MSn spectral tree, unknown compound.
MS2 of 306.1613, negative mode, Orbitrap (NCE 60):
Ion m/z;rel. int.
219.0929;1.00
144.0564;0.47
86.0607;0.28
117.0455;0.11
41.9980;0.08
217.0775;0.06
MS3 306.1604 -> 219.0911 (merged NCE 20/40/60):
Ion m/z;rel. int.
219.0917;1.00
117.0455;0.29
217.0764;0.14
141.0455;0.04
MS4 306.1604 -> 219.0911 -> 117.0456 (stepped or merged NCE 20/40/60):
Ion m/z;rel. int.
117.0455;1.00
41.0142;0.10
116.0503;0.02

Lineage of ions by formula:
C19H20N3O- -(C4H9NO)-> C15H11N2- -(C8H6)-> C7H5N2-
adduct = [M-H]-
formula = C19H21N3O
smiles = CC(C)C(=O)NC(Cc1ccccc1)c1nc2ccccc2[nH]1
name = N-[1-(1H-benzimidazol-2-yl)-2-phenylethyl]-2-methylpropanamide
